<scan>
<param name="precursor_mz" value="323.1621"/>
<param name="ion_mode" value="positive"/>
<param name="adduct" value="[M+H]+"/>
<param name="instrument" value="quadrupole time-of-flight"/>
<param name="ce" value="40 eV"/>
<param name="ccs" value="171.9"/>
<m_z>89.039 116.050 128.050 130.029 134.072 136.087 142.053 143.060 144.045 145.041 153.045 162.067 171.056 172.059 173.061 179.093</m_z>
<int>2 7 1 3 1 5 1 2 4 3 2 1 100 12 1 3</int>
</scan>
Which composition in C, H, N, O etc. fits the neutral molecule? C17H18N6O. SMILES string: O=C(c1ccnn1-c1ccccc1)N1CCCC(c2nnc[nH]2)C1.
